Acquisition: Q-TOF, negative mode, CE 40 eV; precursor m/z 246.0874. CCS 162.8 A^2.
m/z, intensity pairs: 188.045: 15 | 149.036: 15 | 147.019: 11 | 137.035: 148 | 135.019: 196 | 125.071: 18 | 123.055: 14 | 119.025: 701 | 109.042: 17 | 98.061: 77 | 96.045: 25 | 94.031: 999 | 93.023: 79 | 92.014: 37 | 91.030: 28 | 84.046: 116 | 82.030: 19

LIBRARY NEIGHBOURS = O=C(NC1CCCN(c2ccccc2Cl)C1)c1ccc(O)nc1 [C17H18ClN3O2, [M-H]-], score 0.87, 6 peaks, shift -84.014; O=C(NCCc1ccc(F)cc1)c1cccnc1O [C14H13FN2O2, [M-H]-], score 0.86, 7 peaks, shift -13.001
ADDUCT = [M-H]-
CANDIDATE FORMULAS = C12H13N3O3 (-4.1 ppm), C10H12F3N3O (+5.8 ppm), C8H17N5S2 (+8.7 ppm); 12 CHNOPSFCl formulas within 10 ppm
FORMULA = C12H13N3O3
FRAGMENTS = 135.019 C6H3N2O2-; 119.025 C6H3N2O-; 94.031 C5H4NO-
GROUPS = amide, pyridine
SMILES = Cc1noc(C)c1CNC(=O)c1ccc(O)nc1
